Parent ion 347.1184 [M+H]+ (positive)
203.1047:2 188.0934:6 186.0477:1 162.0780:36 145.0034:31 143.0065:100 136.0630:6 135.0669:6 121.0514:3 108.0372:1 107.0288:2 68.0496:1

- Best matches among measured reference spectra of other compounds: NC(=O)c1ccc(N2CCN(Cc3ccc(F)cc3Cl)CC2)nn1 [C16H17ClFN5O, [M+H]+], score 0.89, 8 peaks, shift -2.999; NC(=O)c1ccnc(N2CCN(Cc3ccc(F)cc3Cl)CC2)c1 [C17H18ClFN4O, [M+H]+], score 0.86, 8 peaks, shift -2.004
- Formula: C16H16ClFN6
- Annotate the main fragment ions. 188.0934 C9H10N5+, 162.0780 C7H8N5+, 143.0065 C7H5ClF+
- Can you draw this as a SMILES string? Fc1ccc(CN2CCN(c3nccn4cnnc34)CC2)c(Cl)c1
- Instrument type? Bruker timsTOF Pro 2
- CE: 40 eV
- Collision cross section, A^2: 180.4
